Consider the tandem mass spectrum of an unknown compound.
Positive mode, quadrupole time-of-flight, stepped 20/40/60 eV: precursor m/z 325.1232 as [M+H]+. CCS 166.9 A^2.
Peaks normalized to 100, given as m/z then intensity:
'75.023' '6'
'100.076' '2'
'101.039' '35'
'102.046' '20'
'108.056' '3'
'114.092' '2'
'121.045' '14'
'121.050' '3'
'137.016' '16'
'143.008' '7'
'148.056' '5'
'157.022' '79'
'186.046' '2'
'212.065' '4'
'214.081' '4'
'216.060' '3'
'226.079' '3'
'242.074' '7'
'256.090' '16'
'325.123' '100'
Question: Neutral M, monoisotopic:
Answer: 324.1153
Question: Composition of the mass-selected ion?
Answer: C15H19ClFN4O+
Question: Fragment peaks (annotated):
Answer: 256.090 C13H16ClFNO+, 242.074 C12H14ClFNO+, 157.022 C8H7ClF+, 148.056 C9H7FN+, 143.008 C7H5ClF+, 121.045 C8H6F+, 101.039 C8H5+, 75.023 C6H3+
Question: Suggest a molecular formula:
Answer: C15H18ClFN4O
Question: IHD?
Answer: 8
Question: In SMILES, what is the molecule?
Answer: Fc1cccc(Cl)c1CCN1CCOC(Cn2ccnn2)C1
